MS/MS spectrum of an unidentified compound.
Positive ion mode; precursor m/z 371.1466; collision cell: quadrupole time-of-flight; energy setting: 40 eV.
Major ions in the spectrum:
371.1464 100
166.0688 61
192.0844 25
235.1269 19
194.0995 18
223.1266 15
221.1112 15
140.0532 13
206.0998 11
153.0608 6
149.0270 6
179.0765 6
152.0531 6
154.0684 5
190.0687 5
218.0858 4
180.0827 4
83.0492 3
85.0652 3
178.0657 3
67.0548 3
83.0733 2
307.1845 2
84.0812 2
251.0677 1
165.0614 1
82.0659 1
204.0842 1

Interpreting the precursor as [M+H]+ gives M = 371.1466 - 1.0073, i.e. 370.1393 Da.
Considering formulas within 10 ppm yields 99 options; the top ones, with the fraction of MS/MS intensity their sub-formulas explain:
C17H24ClFN4S -0.3 ppm, 98%
C17H18N6O4 +1.0 ppm, 99%
C17H26N2O3S2 +2.3 ppm, 99%
The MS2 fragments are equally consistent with C17H26N2O3S2 and with C17H18N6O4; C17H26N2O3S2 is the formula (+2.3 ppm, RDBE 6).
Explained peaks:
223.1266 C12H19N2S+, loss of C5H8O3S
221.1112 C12H17N2S+, loss of C5H10O3S
206.0998 C12H16NS+, loss of C5H11NO3S
194.0995 C11H16NS+, loss of C6H11NO3S
192.0844 C11H14NS+, loss of C6H13NO3S
166.0688 C9H12NS+, loss of C8H15NO3S
153.0608 C8H11NS+, loss of C9H16NO3S
149.0270 C5H9O3S+, loss of C12H18N2S
140.0532 C7H10NS+, loss of C10H17NO3S
Fragment-to-structure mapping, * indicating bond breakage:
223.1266 *N1CCCC(c2nc3c(s2)CCCC3)C1
221.1112 *N1CCCC(c2nc3c(s2)CCCC3)C1
206.0998 *CCCC(C*)c1nc2c(s1)CCCC2
153.0608 *C(*)c1nc2c(s1)CCCC2
Pretty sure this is O=S(=O)(CC1CCOC1)N1CCCC(c2nc3c(s2)CCCC3)C1 - formula checks out as C17H26N2O3S2.
